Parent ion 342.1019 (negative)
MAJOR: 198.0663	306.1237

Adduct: [M+Cl]-
Candidate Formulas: C11H17N9S (-0.9 ppm), C9H19FN7O2P (+1.0 ppm), C18H17N3O2 (+1.4 ppm), C12H23Cl2N5 (-1.8 ppm); 18 CHNOPSFCl formulas within 5 ppm
Formula: C18H17N3O2
Fragments: 306.1237 C18H16N3O2-
Smiles: Cc1cc(NNC(=O)OCc2ccccc2)c2ccccc2n1
Instrument: Orbitrap ID-X
Collision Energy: NCE 15/20 merged
